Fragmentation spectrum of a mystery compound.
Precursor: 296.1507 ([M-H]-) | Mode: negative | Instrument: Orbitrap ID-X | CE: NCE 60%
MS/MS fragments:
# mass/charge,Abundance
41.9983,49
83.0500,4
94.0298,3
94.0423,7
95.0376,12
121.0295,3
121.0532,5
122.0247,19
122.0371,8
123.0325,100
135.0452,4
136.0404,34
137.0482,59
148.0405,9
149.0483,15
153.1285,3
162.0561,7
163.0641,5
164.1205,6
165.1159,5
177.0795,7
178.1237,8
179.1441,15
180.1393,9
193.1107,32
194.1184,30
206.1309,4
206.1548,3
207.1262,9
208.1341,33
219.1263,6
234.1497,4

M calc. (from [M-H]-): 296.1507 + 1.0073 = 297.1580 Da
Neutral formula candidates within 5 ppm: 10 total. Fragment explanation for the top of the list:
C15H23NO5 +1.2 ppm, 100%
C13H25F2NO2S +1.9 ppm, 21%
C16H19N5O -3.3 ppm, 22%
C10H24ClN5O3 +4.1 ppm, 17%
C9H24N5O4P +4.7 ppm, 61%
m/z 153.1285 unexplained by C9H24N5O4P; explained by C15H23NO5 as C10H17O-.
On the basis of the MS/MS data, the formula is C15H23NO5 (+1.2 ppm; 5 rings and double bonds).
How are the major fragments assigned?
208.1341 C12H18NO2-, loss of C3H4O3
194.1184 C11H16NO2-, loss of C4H6O3
193.1107 C11H15NO2-, loss of C4H7O3
149.0483 C8H7NO2-, loss of C7H15O3
137.0482 C7H7NO2-, loss of C8H15O3
136.0404 C7H6NO2-, loss of C8H16O3
123.0325 C6H5NO2-, loss of C9H17O3
122.0247 C6H4NO2-, loss of C9H18O3
41.9983 CNO-, loss of C14H22O4; cyanate
Solution: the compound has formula C15H23NO5 and SMILES CCCCCCC1=C(C)C(=O)N(C(C(=O)O)C(C)O)C1=O.
Molecule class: Organic acids and derivatives > Carboxylic acids and derivatives > Amino acids, peptides, and analogues
